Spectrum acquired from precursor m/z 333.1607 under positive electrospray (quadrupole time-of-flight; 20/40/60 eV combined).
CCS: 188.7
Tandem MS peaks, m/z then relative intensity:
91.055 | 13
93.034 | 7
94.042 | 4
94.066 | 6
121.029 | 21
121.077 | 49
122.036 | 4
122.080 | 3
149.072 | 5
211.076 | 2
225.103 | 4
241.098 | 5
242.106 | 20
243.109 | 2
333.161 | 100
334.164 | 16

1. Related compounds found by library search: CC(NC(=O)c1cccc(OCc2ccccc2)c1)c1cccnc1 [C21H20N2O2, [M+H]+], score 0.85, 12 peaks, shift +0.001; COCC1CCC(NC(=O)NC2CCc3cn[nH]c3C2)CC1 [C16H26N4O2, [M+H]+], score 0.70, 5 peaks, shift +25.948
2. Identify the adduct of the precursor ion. [M+H]+
3. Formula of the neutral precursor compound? C21H20N2O2
4. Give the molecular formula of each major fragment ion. 242.106 C14H14N2O2+; 121.077 C7H9N2+; 121.029 C7H5O2+; 93.034 C6H5O+; 91.055 C7H7+
5. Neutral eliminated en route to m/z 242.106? C7H7
6. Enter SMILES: Cc1cncc(CNC(=O)c2cccc(OCc3ccccc3)c2)c1
